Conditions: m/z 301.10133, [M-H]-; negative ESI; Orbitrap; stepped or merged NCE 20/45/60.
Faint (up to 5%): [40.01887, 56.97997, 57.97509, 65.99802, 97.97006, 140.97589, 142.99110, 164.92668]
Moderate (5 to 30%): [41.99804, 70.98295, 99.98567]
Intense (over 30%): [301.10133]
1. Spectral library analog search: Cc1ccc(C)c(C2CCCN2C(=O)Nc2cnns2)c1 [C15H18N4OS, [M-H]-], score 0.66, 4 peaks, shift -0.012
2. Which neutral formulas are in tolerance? C16H18N2O2S (-1.0 ppm), C11H19ClN6S (+1.9 ppm), C10H21Cl2FN4O (+3.2 ppm), C11H18F4N2OS (+3.3 ppm); 25 CHNOPSFCl formulas within 5 ppm
3. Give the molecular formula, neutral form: C16H18N2O2S
4. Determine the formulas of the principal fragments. 99.98567 C3H2NOS-, 70.98295 C2HNS-, 41.99804 CNO-
5. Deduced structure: Cc1cccc(C2CCCN2C(=O)c2csc(=O)[nH]2)c1C
